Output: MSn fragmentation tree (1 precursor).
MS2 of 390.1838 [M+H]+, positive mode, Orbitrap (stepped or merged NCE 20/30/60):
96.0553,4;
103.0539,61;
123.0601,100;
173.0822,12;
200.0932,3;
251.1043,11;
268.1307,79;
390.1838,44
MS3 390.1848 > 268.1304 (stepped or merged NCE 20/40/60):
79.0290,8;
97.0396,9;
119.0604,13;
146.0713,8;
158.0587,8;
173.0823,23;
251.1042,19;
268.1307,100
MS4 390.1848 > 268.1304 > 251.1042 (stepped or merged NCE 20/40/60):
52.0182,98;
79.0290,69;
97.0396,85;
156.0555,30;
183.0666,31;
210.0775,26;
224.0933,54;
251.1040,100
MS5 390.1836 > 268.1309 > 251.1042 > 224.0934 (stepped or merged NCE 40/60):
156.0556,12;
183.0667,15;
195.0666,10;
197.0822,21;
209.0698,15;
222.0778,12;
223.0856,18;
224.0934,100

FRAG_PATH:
C21H21FN7+ -(C8H7F)-> C13H14N7+ -(H3N)-> C13H11N6+ -(CHN)-> C12H10N5+
- Formula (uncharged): C21H20FN7
- What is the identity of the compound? ilginatinib
- In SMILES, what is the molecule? CC(Nc1cc(-c2cnn(C)c2)cc(Nc2cnccn2)n1)c1ccc(F)cc1
